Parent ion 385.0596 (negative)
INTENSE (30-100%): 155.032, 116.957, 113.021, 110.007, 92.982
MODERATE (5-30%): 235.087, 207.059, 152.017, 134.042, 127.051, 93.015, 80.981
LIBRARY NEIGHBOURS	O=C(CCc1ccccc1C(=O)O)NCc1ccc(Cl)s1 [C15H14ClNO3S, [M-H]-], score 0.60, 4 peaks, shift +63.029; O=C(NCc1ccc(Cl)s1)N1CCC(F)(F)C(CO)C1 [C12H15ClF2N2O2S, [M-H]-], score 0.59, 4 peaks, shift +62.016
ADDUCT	[M-H]-
NEUTRAL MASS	386.0667
FORMULA	C17H17ClF2N2O2S
FRAGMENTS	116.957 C4H2ClS-, 113.021 C6H3F2-, 110.007 C5H4NS-
SMILES	O=C(CN1CCOC(c2ccc(F)cc2F)C1)NCc1ccc(Cl)s1
INSTRUMENT	Bruker timsTOF Pro 2
COLLISION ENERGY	40 eV
CCS	187.8
